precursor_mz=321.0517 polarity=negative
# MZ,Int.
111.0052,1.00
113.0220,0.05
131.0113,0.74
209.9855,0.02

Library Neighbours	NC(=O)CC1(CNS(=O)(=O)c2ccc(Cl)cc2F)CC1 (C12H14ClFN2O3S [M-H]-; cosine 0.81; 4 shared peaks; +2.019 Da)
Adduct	[M-H]-
Candidate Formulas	C10H20Cl2O7 (+1.1 ppm), C12H13F3N2O3S (-2.9 ppm), C18H11FN2OS (+4.2 ppm), C10H7FN8O4 (+4.8 ppm), C7H17ClFN4O5P (-6.0 ppm); 98 CHNOPSFCl formulas within 10 ppm
Formula	C12H13F3N2O3S
Fragments	131.0113 C6H2F3-; 111.0052 C6HF2-
Smiles	O=C1NCCCCC1NS(=O)(=O)c1ccc(F)c(F)c1F
Name	2,3,4-trifluoro-N-(2-oxoazepan-3-yl)benzene-1-sulfonamide
Instrument	Bruker timsTOF Pro 2
Collision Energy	60 eV
Ccs	162.6
